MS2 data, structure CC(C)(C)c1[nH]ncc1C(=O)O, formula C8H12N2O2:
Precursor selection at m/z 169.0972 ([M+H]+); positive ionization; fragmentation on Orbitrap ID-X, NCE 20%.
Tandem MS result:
57.0696 = 10 "C4H9+", 69.0444 = 2 "C3H5N2+", 113.0343 = 3 "C4H5N2O2+", 169.0970 = 100 "C8H13N2O2+"
